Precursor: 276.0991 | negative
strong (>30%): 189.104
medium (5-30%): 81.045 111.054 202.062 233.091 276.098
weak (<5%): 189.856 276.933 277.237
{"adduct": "[M-H]-", "formula": "C13H15N3O4", "groups": "carboxylic acid; amide; urea; benzene ring; pyrrolidine", "smiles": "NC(=O)N1CCC(NC(=O)c2cccc(C(=O)O)c2)C1", "name": "3-[(1-carbamoylpyrrolidin-3-yl)carbamoyl]benzoic acid", "instrument": "Bruker timsTOF Pro 2", "collision_energy": "stepped 20/40/60 eV", "ccs": "171.4"}
